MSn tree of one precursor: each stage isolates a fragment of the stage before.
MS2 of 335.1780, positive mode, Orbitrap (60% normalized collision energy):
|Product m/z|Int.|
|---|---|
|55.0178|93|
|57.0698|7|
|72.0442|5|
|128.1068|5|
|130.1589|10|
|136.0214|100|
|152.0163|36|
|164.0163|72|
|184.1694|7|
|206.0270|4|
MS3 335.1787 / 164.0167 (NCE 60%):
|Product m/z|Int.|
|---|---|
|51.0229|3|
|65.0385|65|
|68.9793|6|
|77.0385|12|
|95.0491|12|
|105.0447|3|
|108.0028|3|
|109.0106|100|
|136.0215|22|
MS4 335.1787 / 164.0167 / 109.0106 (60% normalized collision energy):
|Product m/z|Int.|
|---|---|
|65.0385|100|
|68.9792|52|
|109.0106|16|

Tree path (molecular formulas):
C18H27N2O2S+, minus C10H21NO gives C8H6NOS+, minus C2HNO gives C6H5S+
Adduct:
[M+H]+
Formula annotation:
C18H26N2O2S
SMILES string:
CCCCN(CCCC)C(=O)CCn1c(=O)sc2ccccc21
